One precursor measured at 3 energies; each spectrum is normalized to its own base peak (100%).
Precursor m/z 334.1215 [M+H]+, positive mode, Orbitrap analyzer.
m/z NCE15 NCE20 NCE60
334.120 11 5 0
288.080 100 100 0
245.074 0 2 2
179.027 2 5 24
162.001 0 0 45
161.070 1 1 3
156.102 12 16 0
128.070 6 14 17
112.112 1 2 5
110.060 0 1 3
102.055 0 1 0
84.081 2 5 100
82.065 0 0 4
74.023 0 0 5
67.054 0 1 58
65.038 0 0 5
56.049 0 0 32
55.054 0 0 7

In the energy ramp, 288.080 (C14H14N3O2S+) starts as the base peak and 84.081 (C5H10N+) ends as it.
Give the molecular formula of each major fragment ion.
288.080 C14H14N3O2S+, 179.027 C8H7N2OS+, 162.001 C8H4NOS+, 156.102 C8H14NO2+, 128.070 C6H10NO2+, 84.081 C5H10N+, 67.054 C5H7+, 56.049 C3H6N+
Empirical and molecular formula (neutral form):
C16H19N3O3S
Annotation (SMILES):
CCOC(=O)N1CCC(n2c(=S)[nH]c3ccccc3c2=O)CC1
